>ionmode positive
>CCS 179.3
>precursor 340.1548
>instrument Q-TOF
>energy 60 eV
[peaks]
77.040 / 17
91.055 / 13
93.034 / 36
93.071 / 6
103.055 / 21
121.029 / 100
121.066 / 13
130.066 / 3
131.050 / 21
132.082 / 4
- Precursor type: [M+K]+
- State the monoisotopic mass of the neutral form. 301.1903
- Elemental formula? C16H23N5O
- Can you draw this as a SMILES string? OCC1CCCCN(Cc2cn(Cc3cccnc3)nn2)C1
